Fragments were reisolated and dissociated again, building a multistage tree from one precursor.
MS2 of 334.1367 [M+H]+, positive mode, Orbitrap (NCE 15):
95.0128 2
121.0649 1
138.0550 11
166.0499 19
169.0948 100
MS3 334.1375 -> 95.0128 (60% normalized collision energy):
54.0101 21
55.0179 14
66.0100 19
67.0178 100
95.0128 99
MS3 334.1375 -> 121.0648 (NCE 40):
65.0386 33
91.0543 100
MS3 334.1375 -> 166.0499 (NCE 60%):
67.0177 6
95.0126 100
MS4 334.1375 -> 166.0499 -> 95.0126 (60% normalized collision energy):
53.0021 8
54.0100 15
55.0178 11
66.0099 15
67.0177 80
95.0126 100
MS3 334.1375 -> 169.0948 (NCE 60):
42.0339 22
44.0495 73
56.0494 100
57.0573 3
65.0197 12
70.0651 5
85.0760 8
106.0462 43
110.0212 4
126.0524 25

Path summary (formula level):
C14H19F3N3O3+ -(C9H16F3N3O)-> C5H3O2+
C14H19F3N3O3+ -(C6H11F3N2)-> C8H8NO3+ -(C3H5NO)-> C5H3O2+
C14H19F3N3O3+ -(C8H7NO3)-> C6H12F3N2+
- Give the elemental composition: C14H18F3N3O3
- Which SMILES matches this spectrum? C1CN(CC(F)(F)F)CCN1C(=O)C(C)NC(=O)c1ccoc1
